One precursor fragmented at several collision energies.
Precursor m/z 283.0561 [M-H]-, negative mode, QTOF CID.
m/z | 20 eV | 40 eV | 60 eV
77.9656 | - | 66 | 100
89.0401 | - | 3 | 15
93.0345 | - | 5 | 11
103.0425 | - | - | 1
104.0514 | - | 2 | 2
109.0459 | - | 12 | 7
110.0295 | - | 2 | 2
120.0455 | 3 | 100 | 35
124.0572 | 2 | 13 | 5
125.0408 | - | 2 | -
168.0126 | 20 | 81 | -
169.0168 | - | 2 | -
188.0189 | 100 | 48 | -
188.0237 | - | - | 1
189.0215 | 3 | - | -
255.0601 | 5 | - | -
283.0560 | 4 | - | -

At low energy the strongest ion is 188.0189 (C7H7FNO2S-), but at high energy 77.9656 (NO2S-) outgrows it.
{"fragments": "188.0189 C7H7FNO2S-, 168.0126 C7H6NO2S-, 109.0459 C7H6F-, 89.0401 C7H5-, 77.9656 NO2S-", "formula": "C12H13FN2O3S", "smiles": "Cc1cccc(F)c1S(=O)(=O)NCCc1cnoc1"}
